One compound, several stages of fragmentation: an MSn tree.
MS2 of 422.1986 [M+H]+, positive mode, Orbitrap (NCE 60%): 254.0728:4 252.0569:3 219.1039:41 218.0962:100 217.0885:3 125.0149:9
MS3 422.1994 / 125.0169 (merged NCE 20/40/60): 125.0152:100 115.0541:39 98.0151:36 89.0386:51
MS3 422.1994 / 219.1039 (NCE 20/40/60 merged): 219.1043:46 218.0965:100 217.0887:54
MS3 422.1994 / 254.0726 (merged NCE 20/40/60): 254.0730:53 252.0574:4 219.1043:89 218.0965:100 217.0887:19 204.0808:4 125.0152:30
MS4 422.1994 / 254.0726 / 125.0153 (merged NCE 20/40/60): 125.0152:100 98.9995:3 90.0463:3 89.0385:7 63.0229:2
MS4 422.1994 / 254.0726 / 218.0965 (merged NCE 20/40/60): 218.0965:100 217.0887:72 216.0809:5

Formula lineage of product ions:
C25H29ClN3O+, minus C9H16ClN2O gives C16H13N+
C25H29ClN3O+, minus C9H16N2O gives C16H13ClN+, minus C9H7N gives C7H6Cl+
C25H29ClN3O+, minus C9H16N2O gives C16H13ClN+, minus ClH gives C16H12N+
Composition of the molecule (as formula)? C25H28ClN3O
Top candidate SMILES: c1c(Cl)cccc1Cn1c(CN2CCC(C(=O)NC3CC3)CC2)cc2ccccc21
Compound: 1-({1-[(3-CHLOROPHENYL)METHYL]-1H-INDOL-2-YL}METHYL)-N-CYCLOPROPYLPIPERIDINE-4-CARBOXAMIDE
